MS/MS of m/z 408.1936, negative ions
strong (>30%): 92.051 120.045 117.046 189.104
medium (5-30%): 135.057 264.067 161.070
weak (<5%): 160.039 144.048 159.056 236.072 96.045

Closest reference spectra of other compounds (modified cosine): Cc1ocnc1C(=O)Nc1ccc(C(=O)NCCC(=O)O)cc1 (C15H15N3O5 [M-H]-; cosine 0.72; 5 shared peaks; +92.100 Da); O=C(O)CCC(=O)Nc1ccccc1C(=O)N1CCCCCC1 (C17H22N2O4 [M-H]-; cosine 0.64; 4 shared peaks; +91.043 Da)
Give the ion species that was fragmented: [M-H]-
What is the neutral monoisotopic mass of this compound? 409.2002
Formula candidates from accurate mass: C14H29FN7O4P (+1.5 ppm), C12H30ClF2N7O4 (-1.7 ppm), C23H27N3O4 (+1.8 ppm), C17H28N7O3P (+4.3 ppm), C10H29F2N9O4S (-5.5 ppm); 89 CHNOPSFCl formulas within 10 ppm
Molecular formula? C23H27N3O4
Identify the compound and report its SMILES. COc1ccc(C(CC(=O)Nc2ccccc2C(=O)N2CCCC2)NC(C)=O)cc1
MS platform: Bruker timsTOF Pro 2
Energy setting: 60 eV
Collision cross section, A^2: 197.6
